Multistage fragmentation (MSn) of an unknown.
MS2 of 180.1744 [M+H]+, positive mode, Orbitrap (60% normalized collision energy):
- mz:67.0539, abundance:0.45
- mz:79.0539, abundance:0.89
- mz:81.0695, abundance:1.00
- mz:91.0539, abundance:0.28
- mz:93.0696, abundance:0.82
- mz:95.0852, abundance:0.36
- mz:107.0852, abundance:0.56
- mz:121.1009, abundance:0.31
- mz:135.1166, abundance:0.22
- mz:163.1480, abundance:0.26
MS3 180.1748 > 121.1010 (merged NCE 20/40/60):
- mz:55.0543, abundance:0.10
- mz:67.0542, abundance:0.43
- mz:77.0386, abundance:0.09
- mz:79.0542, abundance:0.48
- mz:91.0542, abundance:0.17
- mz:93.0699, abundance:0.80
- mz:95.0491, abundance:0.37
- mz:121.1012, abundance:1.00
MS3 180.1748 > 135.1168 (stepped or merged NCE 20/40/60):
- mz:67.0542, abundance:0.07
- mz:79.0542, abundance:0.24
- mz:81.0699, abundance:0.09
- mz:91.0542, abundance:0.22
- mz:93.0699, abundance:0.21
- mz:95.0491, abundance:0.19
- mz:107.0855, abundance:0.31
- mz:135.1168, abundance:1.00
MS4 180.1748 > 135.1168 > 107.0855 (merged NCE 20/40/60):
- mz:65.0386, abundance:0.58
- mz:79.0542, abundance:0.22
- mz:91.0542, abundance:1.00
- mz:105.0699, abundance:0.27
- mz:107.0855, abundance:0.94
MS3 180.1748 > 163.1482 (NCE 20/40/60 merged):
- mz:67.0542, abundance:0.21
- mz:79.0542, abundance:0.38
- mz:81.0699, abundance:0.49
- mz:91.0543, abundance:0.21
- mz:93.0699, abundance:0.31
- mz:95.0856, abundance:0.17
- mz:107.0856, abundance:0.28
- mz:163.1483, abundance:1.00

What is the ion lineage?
C12H22N+ -(C3H9N)-> C9H13+
C12H22N+ -(C2H7N)-> C10H15+ -(C2H4)-> C8H11+
C12H22N+ -(H3N)-> C12H19+
- What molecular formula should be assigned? C12H21N
- Putative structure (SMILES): C1C2CC3CC(C2)CC1(C(C)N)C3
- Exam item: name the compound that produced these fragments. rimantadine
